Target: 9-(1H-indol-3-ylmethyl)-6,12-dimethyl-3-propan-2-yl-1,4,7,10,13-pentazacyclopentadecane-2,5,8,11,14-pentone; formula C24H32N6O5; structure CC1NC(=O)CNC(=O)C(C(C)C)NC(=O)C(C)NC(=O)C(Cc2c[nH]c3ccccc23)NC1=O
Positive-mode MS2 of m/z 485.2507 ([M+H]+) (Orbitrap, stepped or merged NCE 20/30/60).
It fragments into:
72.081: 100 (C4H10N+) / 299.172: 65 / 159.092: 62 (C10H11N2+) / 228.135: 55 / 457.256: 49 (C23H33N6O4+) / 258.124: 39 / 130.065: 34 (C9H8N+) / 386.182: 32 / 132.081: 31 (C9H10N+) / 440.230: 26 / 230.129: 25 / 485.251: 24 (C24H33N6O5+)
